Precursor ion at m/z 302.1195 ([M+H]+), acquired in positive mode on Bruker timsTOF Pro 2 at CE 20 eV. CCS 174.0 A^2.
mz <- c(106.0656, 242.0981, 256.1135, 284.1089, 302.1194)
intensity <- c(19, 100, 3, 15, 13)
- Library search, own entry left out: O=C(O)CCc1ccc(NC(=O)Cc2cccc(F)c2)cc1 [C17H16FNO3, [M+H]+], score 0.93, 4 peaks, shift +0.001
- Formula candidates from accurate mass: C17H16FNO3 (+2.7 ppm), C13H15N7S (+4.2 ppm), C12H16F5NO2 (+7.0 ppm), C11H21ClFNO5 (+9.9 ppm); 39 CHNOPSFCl formulas within 10 ppm
- Based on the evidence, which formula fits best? C17H16FNO3
- Formula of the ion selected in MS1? C17H17FNO3+
- MS2 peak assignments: 284.1089 C17H15FNO2+, 256.1135 C16H15FNO+, 242.0981 C15H13FNO+, 106.0656 C7H8N+
- What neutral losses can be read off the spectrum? H2O (water) to 284.1089; CH2O2 (formic acid (or H2O + CO)) to 256.1135; C2H4O2 (acetic acid) to 242.0981
- What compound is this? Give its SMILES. O=C(O)CCc1ccc(NC(=O)Cc2ccc(F)cc2)cc1
